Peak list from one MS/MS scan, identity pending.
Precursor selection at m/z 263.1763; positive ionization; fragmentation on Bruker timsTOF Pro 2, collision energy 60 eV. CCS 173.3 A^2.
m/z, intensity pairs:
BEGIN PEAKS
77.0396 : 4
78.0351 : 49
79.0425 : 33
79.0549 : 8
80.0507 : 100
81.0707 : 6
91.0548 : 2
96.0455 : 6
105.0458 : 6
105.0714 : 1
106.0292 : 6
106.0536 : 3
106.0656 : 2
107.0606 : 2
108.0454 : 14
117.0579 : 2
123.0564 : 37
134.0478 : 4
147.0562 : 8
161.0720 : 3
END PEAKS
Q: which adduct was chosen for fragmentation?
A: [M+H]+
Q: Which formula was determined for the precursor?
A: C15H23N2O2+
Q: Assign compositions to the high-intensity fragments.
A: 123.0564 C6H7N2O+, 108.0454 C6H6NO+, 106.0292 C6H4NO+, 96.0455 C5H6NO+, 80.0507 C5H6N+, 79.0549 C6H7+, 79.0425 C5H5N+, 78.0351 C5H4N+
Q: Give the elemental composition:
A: C15H22N2O2
Q: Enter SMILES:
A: COC1C(C)(C)C(NC(=O)c2cccnc2)C1(C)C
